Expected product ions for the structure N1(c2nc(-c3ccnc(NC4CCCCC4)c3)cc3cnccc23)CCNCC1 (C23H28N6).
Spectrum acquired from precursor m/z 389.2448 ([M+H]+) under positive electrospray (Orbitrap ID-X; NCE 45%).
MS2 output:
m/z:55.054 rel:102 assignment:C4H7+
m/z:70.065 rel:96 assignment:C4H8N+
m/z:83.085 rel:57 assignment:C6H11+
m/z:238.109 rel:88
m/z:264.124 rel:719 assignment:C15H14N5+
m/z:290.140 rel:43 assignment:C17H16N5+
m/z:307.167 rel:999 assignment:C17H19N6+
m/z:389.245 rel:85 assignment:C23H29N6+
